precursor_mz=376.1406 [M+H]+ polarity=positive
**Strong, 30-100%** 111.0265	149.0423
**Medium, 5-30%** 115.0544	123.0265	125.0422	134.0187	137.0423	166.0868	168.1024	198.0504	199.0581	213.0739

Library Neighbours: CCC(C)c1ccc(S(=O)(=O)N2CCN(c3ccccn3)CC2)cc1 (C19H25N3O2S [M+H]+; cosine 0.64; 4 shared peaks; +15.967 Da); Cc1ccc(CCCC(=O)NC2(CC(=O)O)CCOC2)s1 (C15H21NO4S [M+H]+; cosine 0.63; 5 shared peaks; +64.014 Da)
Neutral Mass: 375.1327
Candidate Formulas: C16H22FNO8 (+1.0 ppm), C20H25NO2S2 (+1.7 ppm), C14H18N9O2P (+3.2 ppm), C15H26ClN5S2 (+4.0 ppm), C14H27F2NO4S2 (-4.4 ppm); 46 CHNOPSFCl formulas within 5 ppm
Formula: C20H25NO2S2
Fragments: 149.0423 C9H9S+; 125.0422 C7H9S+; 123.0265 C7H7S+
Groups: carboxylic acid; tertiary amine; piperidine; thiophene
Name: tiagabine
Smiles: c1cc(C)c(C(=CCCN2CCCC(C(=O)O)C2)c2sccc2C)s1
Instrument: Orbitrap ID-X
Collision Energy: NCE 60
